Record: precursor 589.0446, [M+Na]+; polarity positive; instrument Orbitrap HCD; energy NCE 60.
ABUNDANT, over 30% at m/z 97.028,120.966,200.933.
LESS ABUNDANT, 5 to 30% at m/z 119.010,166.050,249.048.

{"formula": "C15H24N2O17P2", "precursor_ion": "C15H24N2NaO17P2+", "fragments": "249.048 C9H10N2NaO5+, 200.933 H4NaO7P2+, 120.966 H3NaO4P+, 119.010 C5H4NaO2+, 97.028 C5H5O2+", "rdbe": "6", "np_class": "Carbohydrates > Aminosugars and aminoglycosides > Aminosugars", "groups": "alcohol; phosphate; pyrimidine", "name": "UDP-D-glucose", "smiles": "O=c1ccn(C2OC(COP(=O)(O)OP(=O)(O)OC3OC(CO)C(O)C(O)C3O)C(O)C2O)c(=O)[nH]1"}
